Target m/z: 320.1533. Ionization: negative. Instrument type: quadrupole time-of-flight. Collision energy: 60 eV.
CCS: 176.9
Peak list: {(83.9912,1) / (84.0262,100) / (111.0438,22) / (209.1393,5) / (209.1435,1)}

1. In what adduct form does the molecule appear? [M-H]-
2. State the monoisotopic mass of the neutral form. 321.1601
3. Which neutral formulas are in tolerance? C15H20FN5O2 (+1.5 ppm), C9H22F3N5O4 (-5.6 ppm), C10H23N7O3S (+7.1 ppm), C10H18F3N9 (-9.8 ppm); 26 CHNOPSFCl formulas within 10 ppm
4. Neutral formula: C15H20FN5O2
5. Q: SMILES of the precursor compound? Cn1c(CC2CCCCC2NC(=O)c2cc(F)c[nH]2)n[nH]c1=O
